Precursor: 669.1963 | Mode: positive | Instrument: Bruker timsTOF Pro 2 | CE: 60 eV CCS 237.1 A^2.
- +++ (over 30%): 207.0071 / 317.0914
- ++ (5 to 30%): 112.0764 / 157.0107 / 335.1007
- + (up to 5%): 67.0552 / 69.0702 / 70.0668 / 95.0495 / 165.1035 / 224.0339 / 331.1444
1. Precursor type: [2M+H]+
2. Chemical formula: C14H14F4N2O3
3. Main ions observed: 112.0764 C6H10NO+; 95.0495 C6H7O+
4. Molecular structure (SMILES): O=C1CCCC(CNC(=O)c2c(F)cc(OC(F)F)cc2F)N1
